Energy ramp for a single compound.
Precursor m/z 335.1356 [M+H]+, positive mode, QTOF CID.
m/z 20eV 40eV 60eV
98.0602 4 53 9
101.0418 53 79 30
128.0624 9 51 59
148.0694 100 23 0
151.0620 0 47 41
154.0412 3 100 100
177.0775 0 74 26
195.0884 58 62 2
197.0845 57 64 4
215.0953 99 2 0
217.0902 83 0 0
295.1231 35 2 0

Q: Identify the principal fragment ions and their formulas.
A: 295.1231 C13H19N4O2S+, 217.0902 C8H11F2N4O+, 195.0884 C8H11N4O2+, 177.0775 C8H9N4O+, 154.0412 C6H5FN3O+, 151.0620 C6H7N4O+, 101.0418 C5H9S+, 98.0602 C5H8NO+
Q: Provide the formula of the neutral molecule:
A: C13H20F2N4O2S
Q: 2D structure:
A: O(CCNC(=O)Nc1cn(C)nc1C(F)F)C1CCSCC1
Q: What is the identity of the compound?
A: 3-[3-(difluoromethyl)-1-methyl-1H-pyrazol-4-yl]-1-[2-(thian-4-yloxy)ethyl]urea
